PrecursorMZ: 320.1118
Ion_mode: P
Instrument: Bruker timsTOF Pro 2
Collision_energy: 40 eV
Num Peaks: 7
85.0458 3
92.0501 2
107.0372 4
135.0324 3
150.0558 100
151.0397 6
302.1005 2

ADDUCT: [M+H]+
FORMULA: C14H16F3NO4
FRAGMENTS: 85.0458 C5H6F+
RDBE: 6
GROUPS: carboxylic acid, amide, methoxy, benzene ring, trifluoromethyl
SMILES: COc1cc(NC(=O)CC(C)(C)C(F)(F)F)ccc1C(=O)O
